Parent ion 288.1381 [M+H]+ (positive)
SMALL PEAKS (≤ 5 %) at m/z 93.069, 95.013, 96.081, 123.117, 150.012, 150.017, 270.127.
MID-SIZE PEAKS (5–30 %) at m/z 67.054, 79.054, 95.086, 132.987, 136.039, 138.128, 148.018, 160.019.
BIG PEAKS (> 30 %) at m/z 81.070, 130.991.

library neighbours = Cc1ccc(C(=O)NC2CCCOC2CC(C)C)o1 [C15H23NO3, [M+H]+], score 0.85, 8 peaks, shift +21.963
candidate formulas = C10H15F2N7O (+0.7 ppm), C12H21N3O3S (+1.6 ppm), C13H14FN7 (+4.7 ppm); 27 CHNOPSFCl formulas within 10 ppm
formula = C12H21N3O3S
fragments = 138.128 C9H16N+; 130.991 C3H3N2O2S+; 95.086 C7H11+; 81.070 C6H9+; 79.054 C6H7+
smiles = O=S(=O)(NCC1(CCO)CCCCC1)c1c[nH]cn1
instrument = Bruker timsTOF Pro 2
collision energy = 40 eV
ccs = 168.7
